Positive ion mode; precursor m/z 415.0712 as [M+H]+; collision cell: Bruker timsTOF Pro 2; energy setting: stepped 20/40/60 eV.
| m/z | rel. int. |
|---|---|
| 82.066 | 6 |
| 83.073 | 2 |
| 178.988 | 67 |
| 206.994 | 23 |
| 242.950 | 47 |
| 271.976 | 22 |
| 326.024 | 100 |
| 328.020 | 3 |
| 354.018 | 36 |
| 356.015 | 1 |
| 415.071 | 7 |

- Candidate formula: C15H18ClF3N2O4S
- Structure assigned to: 1-[4-chloro-3-(trifluoromethyl)benzenesulfonyl]-N-ethoxypiperidine-4-carboxamide
- Structure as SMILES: O(CC)NC(=O)C1CCN(S(=O)(=O)c2ccc(Cl)c(C(F)(F)F)c2)CC1
